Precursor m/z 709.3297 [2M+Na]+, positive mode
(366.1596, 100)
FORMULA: C19H22FN3O2
INSTRUMENT: Bruker timsTOF Pro 2
COLLISION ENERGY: 20/40/60 eV combined
CCS: 268.6
